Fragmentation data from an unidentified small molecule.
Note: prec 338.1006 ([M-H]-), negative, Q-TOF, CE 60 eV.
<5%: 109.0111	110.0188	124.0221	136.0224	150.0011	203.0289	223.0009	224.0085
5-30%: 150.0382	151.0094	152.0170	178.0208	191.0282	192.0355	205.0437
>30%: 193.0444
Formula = C15H21N3O2S2
Smiles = C(C)(C)(C)NC(=O)CSCc1nc2sc(C)c(C)c2c(=O)[nH]1
